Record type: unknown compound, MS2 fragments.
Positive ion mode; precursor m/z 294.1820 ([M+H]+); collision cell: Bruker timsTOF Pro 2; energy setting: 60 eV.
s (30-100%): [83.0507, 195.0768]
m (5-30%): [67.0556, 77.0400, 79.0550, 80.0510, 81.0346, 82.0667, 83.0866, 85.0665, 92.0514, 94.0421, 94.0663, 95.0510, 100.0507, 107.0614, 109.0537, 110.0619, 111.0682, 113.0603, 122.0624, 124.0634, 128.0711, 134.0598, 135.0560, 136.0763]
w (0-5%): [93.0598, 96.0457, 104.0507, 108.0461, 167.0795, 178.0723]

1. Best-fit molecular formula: C15H23N3O3
2. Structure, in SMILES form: C1CCCCC1NC(=O)Cc1noc(C2CCOCC2)n1
